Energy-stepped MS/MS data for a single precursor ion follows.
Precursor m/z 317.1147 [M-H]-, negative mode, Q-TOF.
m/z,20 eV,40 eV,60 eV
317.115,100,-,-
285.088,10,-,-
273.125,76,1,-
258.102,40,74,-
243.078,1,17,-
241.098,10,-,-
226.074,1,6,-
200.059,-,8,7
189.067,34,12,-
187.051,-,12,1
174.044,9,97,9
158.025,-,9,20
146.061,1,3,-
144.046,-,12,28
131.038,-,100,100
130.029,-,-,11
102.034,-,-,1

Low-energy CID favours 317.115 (C16H17N2O5-), whereas high-energy CID favours 131.038 (C8H5NO-).
1. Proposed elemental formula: C16H18N2O5
2. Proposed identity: 3-methoxy-1-(5-methoxy-1H-indole-2-carbonyl)pyrrolidine-3-carboxylic acid
3. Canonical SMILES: COc1ccc2[nH]c(C(=O)N3CCC(OC)(C(=O)O)C3)cc2c1
